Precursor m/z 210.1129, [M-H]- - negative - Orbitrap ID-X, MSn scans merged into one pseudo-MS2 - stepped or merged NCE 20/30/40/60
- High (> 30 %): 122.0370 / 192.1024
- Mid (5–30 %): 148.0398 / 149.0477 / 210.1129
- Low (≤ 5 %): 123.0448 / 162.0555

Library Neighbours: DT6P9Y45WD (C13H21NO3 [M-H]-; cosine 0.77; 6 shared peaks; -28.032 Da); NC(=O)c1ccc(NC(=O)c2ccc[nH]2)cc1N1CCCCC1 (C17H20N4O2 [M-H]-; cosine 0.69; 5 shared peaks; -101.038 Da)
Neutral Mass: 211.1208
Formula: C11H17NO3
Precursor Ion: C11H16NO3-
Neutral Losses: H2O (water) to 192.1024
Groups: phenol, alcohol, secondary amine, benzene ring
Smiles: CC(C)NCC(O)c1ccc(O)c(O)c1
Name: Isoproterenol
